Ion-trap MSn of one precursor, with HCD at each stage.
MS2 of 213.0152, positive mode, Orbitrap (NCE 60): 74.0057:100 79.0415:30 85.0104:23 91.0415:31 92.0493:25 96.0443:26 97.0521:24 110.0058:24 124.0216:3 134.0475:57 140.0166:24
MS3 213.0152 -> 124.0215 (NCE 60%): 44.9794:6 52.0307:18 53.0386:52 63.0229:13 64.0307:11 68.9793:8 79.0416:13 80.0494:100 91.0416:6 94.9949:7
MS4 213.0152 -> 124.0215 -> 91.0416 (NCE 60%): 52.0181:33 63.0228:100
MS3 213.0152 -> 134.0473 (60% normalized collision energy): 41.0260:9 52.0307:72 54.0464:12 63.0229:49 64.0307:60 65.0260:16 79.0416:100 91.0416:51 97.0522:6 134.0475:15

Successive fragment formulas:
C8H9N2OS2+ -(C2H3NOS)-> C6H6NS+ -(HS)-> C6H5N+
{"adduct": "[M+H]+", "formula": "C8H8N2OS2", "smiles": "CSC1=N[S+]([O-])c2ccccc2N1"}
